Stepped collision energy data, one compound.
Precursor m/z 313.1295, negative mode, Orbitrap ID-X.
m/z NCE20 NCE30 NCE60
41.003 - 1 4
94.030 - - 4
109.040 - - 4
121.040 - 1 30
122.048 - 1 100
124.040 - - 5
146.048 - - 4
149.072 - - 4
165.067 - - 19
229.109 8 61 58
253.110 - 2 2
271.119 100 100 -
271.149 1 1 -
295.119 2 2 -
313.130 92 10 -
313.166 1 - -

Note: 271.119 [C14H15N4O2-] is the top peak at low CE, replaced by 122.048 [C6H6N2O-] once the energy is high.
Precursor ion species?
[M-H]-
Neutral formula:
C16H18N4O3
Substance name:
N-{4-[4-(acetylamino)-3-aminophenoxy]-2-aminophenyl}acetamide
Any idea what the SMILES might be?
CC(=O)Nc1ccc(Oc2ccc(NC(C)=O)c(N)c2)cc1N
